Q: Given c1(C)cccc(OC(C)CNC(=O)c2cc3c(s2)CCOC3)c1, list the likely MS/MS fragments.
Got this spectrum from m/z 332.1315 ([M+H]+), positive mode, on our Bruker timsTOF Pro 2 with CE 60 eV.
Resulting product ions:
No.                   mz                    relative abundance
1                     65.039                2
2                     109.011               45
3                     137.006               100
4                     167.017               16
